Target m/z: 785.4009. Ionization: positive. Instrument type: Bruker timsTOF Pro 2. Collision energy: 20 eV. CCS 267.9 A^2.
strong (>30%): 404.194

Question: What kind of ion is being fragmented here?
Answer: [2M+Na]+
Question: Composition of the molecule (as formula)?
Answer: C22H27N3O3
Question: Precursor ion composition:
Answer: C44H54N6NaO6+
